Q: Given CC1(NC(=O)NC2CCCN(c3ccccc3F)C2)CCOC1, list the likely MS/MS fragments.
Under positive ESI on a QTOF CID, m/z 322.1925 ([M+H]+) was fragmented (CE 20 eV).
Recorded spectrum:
322.193:100; 195.130:79; 178.103:66; 221.109:61; 102.093:2
Collision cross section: 173.7
